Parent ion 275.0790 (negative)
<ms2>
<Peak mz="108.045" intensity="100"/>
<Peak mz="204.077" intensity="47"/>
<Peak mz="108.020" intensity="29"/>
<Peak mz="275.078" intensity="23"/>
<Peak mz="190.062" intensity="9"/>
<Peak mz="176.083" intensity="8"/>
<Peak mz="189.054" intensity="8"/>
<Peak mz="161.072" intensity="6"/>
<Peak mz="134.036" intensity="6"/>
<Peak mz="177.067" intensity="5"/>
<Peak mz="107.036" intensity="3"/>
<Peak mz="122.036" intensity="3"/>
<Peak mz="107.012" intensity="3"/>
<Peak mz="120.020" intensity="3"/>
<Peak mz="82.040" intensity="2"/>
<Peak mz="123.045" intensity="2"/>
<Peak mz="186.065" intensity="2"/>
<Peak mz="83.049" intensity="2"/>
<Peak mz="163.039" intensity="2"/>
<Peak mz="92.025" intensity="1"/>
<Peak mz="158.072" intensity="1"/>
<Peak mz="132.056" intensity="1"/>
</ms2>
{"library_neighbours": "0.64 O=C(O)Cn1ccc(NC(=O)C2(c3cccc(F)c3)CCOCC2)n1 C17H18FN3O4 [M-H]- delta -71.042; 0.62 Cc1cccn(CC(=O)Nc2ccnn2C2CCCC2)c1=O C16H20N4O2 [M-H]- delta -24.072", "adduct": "[M-H]-", "formula": "C12H12N4O4", "fragments": "134.036 C6H4N3O-; 122.036 C5H4N3O-; 108.045 C6H6NO-; 108.020 C4H2N3O-", "smiles": "c1(C(=O)Nc2cnn(CC(=O)O)c2)cc(C2CC2)on1", "name": "2-[4-(5-cyclopropyl-1,2-oxazole-3-amido)-1H-pyrazol-1-yl]acetic acid", "instrument": "Bruker timsTOF Pro 2", "collision_energy": "20 eV", "ccs": "170.2"}
